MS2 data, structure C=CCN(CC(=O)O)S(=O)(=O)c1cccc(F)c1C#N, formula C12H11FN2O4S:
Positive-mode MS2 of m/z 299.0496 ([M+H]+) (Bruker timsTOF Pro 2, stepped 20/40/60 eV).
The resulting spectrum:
mz,intensity,formula
70.0658,63,C4H8N+
100.0184,143,C7H2N+
115.0637,246,C5H9NO2+
120.0249,417,C7H3FN+
134.0415,28,
139.9973,35,
148.0318,179,
183.9866,247,C7H3FNO2S+
213.0139,497,C8H6FN2O2S+
241.0080,189,C9H6FN2O3S+
253.0447,682,C11H10FN2O2S+
281.0388,93,C12H10FN2O3S+
299.0502,999,C12H12FN2O4S+
Ion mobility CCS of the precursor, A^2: 157.6
